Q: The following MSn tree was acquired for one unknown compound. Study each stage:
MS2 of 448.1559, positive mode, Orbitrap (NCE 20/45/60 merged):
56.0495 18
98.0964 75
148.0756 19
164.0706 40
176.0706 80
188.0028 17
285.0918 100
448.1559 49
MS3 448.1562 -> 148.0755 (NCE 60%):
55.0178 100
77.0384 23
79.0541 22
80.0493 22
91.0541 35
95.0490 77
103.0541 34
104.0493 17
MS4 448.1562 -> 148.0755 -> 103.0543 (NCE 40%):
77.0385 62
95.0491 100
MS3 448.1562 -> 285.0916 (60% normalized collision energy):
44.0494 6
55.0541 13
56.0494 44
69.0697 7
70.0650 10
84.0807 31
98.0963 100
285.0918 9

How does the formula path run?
C23H28Cl2N3O2+ -(C14H18Cl2N2O)-> C9H10NO+ -(CH3NO)-> C8H7+
C23H28Cl2N3O2+ -(C9H9NO2)-> C14H19Cl2N2+
The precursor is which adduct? [M+H]+. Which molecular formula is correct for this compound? C23H27Cl2N3O2. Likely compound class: Piperazines. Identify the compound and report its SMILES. O=C1CCc2ccc(OCCCCN3CCN(c4cccc(Cl)c4Cl)CC3)cc2N1. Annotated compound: Aripiprazole.
